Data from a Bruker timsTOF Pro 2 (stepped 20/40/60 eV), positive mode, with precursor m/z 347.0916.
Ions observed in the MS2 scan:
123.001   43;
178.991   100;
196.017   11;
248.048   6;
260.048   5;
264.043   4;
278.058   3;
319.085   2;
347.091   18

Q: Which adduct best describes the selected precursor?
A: [M+H]+
Q: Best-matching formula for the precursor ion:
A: C16H16ClN4O3+
Q: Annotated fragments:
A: 264.043 C13H11ClNO3+, 260.048 C14H11ClNO2+, 248.048 C13H11ClNO2+, 196.017 C9H7ClNO2+, 178.991 C9H4ClO2+, 123.001 C7H4Cl+
Q: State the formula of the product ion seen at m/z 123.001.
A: C7H4Cl+
Q: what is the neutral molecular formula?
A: C16H15ClN4O3
Q: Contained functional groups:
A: amide, alcohol, benzene ring, pyrrolidine, furan, aryl chloride
Q: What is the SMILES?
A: O=C(c1cc2cc(Cl)ccc2o1)N1CCC(O)(Cn2ccnn2)C1
